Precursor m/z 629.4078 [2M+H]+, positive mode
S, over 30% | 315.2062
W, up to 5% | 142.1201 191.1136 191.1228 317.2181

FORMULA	C19H26N2O2
FRAGMENTS	315.2062 C19H27N2O2+
GROUPS	urea, benzene ring
SMILES	C1(C2CC2)CC(NC(=O)NCc2ccc3c(c2)CCC3)CCO1
INSTRUMENT	Bruker timsTOF Pro 2
COLLISION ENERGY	20 eV
CCS	262.5
